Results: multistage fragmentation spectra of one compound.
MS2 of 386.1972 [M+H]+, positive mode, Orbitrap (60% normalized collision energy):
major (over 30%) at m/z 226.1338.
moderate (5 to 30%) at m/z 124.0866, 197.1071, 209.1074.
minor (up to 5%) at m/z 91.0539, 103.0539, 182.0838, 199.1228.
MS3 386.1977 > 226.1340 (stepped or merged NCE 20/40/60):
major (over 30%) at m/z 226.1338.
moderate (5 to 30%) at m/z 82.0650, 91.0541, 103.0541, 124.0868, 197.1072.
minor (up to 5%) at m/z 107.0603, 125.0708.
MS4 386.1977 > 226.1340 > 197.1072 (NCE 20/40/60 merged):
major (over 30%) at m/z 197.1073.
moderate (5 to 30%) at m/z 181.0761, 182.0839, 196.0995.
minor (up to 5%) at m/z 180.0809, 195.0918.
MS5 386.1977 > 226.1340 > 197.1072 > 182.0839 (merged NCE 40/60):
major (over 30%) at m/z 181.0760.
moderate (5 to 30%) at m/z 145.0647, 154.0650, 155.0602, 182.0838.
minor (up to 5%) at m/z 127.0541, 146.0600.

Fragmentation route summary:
C23H24N5O+ -(C9H8N2O)-> C14H16N3+ -(CH3N)-> C13H13N2+ -(CH3)-> C12H10N2+
1. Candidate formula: C23H23N5O
2. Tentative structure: Cc1cc(C)nc(NC(Cc2ccccc2)C(=O)Nc2cccc3[nH]ccc23)n1
